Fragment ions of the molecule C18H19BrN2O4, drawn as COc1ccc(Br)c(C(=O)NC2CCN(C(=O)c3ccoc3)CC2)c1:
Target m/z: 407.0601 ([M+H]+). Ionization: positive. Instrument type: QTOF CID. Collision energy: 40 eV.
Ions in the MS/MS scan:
m/z 78.047 intensité 4
m/z 95.013 intensité 60
m/z 124.040 intensité 2
m/z 154.950 intensité 3
m/z 169.937 intensité 3
m/z 178.087 intensité 6
m/z 184.961 intensité 18
m/z 212.955 intensité 100
Ion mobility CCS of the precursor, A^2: 184.3
